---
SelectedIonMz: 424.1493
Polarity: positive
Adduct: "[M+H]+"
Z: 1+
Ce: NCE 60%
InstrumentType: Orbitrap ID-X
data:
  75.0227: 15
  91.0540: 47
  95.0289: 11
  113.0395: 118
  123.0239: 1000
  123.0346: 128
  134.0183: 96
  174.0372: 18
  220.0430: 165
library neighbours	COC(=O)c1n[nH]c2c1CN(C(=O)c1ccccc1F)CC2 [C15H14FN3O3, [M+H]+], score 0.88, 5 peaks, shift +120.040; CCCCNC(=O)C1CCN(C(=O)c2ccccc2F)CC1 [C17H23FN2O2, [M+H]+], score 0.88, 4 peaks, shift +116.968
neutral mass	423.1417
candidate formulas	C23H22FN3O2S (+0.8 ppm), C16H32Cl2FNO4S (+1.7 ppm), C11H25F3N7O3PS (-2.1 ppm), C14H28ClF2N3O5S (+3.3 ppm), C16H27Cl2N5O4 (-4.7 ppm); 97 CHNOPSFCl formulas within 5 ppm
formula	C23H22FN3O2S
precursor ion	C23H23FN3O2S+
fragments	123.0239 C7H4FO+; 91.0540 C7H7+
diagnostic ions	91.0540 = benzyl/tropylium
smiles	O=C(c1ccc(F)cc1)N1CCCN(C(=O)c2csc(Cc3ccccc3)n2)CC1
